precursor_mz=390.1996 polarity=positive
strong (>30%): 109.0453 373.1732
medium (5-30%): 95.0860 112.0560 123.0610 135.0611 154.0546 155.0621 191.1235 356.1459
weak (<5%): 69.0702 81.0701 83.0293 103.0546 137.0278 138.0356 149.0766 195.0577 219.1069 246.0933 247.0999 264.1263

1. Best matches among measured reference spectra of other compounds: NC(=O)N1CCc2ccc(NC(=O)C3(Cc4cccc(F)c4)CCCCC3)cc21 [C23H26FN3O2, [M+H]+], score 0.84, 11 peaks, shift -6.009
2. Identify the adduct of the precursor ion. [M+NH4]+
3. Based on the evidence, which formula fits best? C21H22F2N2O2
4. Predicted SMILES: c1cc(F)c(C(N)=O)cc1NC(=O)C1(Cc2cccc(F)c2)CCCCC1
5. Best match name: 2-fluoro-5-{1-[(3-fluorophenyl)methyl]cyclohexaneamido}benzamide
6. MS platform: Bruker timsTOF Pro 2
7. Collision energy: stepped 20/40/60 eV
8. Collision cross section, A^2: 190.0
